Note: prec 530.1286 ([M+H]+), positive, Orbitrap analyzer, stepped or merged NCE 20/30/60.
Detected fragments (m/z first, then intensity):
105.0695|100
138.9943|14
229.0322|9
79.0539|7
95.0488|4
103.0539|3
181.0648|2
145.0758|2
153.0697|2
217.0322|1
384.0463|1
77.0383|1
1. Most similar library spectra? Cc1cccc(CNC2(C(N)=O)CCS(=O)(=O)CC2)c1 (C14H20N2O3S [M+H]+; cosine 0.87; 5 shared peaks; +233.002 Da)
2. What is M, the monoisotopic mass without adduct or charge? 529.1227
3. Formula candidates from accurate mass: C25H26Cl2N5O2P (+2.3 ppm), C29H24ClN3O3S (-2.6 ppm), C18H19F3N9O5P (+2.7 ppm), C17H30Cl2N7O4PS (+3.5 ppm), C17H21FN9O8P (-4.1 ppm); 268 CHNOPSFCl formulas within 5 ppm
4. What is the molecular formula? C29H24ClN3O3S
5. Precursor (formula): C29H25ClN3O3S+
6. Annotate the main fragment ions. 229.0322 C13H9O2S+, 138.9943 C7H4ClO+, 105.0695 C8H9+, 103.0539 C8H7+, 79.0539 C6H7+
7. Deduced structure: Cc1ccc(CN(Cc2ccc(-c3ccccc3S(=O)(=O)NC#N)cc2)C(=O)c2ccccc2Cl)cc1
